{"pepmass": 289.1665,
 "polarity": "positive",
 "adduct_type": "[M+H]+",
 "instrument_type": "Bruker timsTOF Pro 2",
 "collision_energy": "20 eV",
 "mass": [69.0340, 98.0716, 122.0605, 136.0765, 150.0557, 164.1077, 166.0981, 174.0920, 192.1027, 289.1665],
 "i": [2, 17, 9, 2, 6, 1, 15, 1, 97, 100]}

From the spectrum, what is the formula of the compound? C15H20N4O2. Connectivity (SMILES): c1(C)nc(C)n(CC(C)C(=O)Nc2ccc(OC)cc2)n1.
